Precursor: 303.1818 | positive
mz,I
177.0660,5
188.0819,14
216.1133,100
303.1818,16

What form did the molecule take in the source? [M+H]+. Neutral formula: C16H22N4O2. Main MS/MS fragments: 216.1133 C12H14N3O+, 188.0819 C10H10N3O+. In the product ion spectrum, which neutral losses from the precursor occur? C4H9NO (morpholine) to 216.1133. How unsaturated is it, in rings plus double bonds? 8. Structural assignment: Cc1ccn2cc(C(=O)NCCCN3CCOCC3)nc2c1. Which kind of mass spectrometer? Orbitrap ID-X. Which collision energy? 30% (normalized).
